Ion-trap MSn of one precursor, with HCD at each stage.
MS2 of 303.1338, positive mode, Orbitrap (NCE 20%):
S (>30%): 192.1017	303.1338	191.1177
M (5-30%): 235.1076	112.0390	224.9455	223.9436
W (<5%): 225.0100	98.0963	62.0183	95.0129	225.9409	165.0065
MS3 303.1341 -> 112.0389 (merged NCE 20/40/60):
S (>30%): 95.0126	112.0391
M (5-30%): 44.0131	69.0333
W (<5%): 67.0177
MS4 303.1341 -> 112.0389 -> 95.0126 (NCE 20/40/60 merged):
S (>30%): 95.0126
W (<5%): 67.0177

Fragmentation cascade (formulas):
C16H19N2O4+ -(C11H13NO2)-> C5H6NO2+ -(H3N)-> C5H3O2+
- By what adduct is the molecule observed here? [M+H]+
- Which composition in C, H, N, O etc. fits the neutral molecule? C16H18N2O4
- Compound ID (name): N-[2-(2-furoylamino)cyclohexyl]-2-furamide
- What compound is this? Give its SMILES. O=C(NC1CCCCC1NC(=O)c1ccco1)c1ccco1
